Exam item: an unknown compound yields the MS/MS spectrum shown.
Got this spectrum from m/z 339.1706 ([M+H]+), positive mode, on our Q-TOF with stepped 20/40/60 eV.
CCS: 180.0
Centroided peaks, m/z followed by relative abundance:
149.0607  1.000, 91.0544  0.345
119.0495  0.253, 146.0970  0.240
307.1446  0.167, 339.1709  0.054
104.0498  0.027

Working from [M+H]+: M = 339.1706 - 1.0073 = 338.1633 Da.
We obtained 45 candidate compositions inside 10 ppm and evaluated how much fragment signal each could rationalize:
C20H22N2O3 +0.8 ppm, 100%
C13H22N8OS -1.2 ppm, 100%
C17H23FN2O4 -2.5 ppm, 100%
C15H23ClN6O +3.4 ppm, 100%
Candidate C20H22N2O3 preferred (+0.8 ppm, RDBE 11); candidates such as C13H22N8OS achieve the same coverage only with more heteroatom kinds.
Reading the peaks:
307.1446 C19H19N2O2+, loss of methanol (CH4O)
149.0607 C9H9O2+, loss of C11H14N2O
146.0970 C10H12N+, loss of C10H11NO3
119.0495 C8H7O+, loss of C12H16N2O2
91.0544 C7H7+, loss of C13H16N2O3; benzyl/tropylium
Pieces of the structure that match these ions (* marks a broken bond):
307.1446 *Cc1ccccc1C(=O)NC1CCCN(c2ccccc2)C1=O
149.0607 *C(=O)c1ccccc1COC
119.0495 *c1ccccc1COC
91.0544 *Cc1ccccc1*
Record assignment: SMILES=COCc1ccccc1C(=O)NC1CCCN(c2ccccc2)C1=O; formula=C20H22N2O3
